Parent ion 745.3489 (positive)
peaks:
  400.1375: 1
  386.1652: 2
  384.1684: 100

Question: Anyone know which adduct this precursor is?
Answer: [2M+Na]+
Question: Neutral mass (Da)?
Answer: 361.1790
Question: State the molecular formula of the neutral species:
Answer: C22H23N3O2
Question: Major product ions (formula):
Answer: 384.1684 C22H23N3NaO2+
Question: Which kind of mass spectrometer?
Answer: Bruker timsTOF Pro 2
Question: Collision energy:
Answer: 40 eV
Question: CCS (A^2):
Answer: 264.0
